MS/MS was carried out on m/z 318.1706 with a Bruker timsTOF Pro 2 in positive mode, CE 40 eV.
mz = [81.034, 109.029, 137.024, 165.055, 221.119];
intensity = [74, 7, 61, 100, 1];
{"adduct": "[M+H]+", "neutral_mass": "317.1627", "precursor_ion": "C18H24NO4+", "fragments": "165.055 C9H9O3+, 109.029 C6H5O2+, 81.034 C5H5O+", "formula": "C18H23NO4", "rdbe": "8", "groups": "amide, benzene ring, furan", "smiles": "CCOc1cc(C(=O)NCc2ccco2)ccc1OCC(C)C", "name": "3-ethoxy-N-[(furan-2-yl)methyl]-4-(2-methylpropoxy)benzamide"}
